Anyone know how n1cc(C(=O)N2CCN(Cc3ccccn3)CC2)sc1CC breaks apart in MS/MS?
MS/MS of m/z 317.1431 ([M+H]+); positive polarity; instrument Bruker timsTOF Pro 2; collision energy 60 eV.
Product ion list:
peak_mz	int	Ion
92.0502	3	C6H6N+
112.0224	100	C5H6NS+
140.0173	8	C6H6NOS+
